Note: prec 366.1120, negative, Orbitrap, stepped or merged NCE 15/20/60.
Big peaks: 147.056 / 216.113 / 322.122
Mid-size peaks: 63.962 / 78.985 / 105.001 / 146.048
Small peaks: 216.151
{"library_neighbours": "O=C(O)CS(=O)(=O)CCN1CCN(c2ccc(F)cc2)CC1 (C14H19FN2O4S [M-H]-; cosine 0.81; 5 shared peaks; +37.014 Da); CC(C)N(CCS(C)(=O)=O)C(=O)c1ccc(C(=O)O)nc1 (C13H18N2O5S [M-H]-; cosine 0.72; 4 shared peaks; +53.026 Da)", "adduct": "[M-H]-", "formula": "C16H21N3O5S", "fragments": "322.122 C15H20N3O3S-; 216.113 C12H14N3O-; 147.056 C8H7N2O-", "neutral_losses": "CO2 (carbon dioxide) to 322.122", "smiles": "Cc1ccc2oc(N3CCN(CCS(=O)(=O)CC(=O)O)CC3)nc2c1"}
